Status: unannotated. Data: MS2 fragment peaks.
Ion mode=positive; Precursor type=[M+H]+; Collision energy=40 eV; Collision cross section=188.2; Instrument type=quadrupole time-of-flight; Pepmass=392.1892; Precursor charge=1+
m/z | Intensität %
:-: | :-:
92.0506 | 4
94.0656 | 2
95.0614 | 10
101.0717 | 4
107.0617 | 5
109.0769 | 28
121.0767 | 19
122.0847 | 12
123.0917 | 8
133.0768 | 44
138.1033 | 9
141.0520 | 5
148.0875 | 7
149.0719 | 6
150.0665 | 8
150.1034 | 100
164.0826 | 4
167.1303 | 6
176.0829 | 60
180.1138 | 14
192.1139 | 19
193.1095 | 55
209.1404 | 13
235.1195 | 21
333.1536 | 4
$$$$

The [M+H]+ assignment implies a neutral mass of 392.1892 - 1.0073 = 391.1819 Da.
77 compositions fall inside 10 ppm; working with C19H23F2N5O2 (-0.1 ppm; RDBE 10).
Fragment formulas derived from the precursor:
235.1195 C11H15N4O2+, loss of C8H9F2N
150.0665 C7H8N3O+, loss of C12H16F2N2O
148.0875 C8H10N3+, loss of C11H14F2N2O2
141.0520 C8H7F2+, loss of C11H17N5O2
123.0917 C7H11N2+, loss of C12H13F2N3O2
Compound: (3S,4R)-N-[2-(2,5-difluorophenyl)ethyl]-3-acetamido-4-(1-methyl-1H-pyrazol-5-yl)pyrrolidine-1-carboxamide. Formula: C19H23F2N5O2. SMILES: CC(=O)NC1CN(C(=O)NCCc2cc(F)ccc2F)CC1c1ccnn1C.
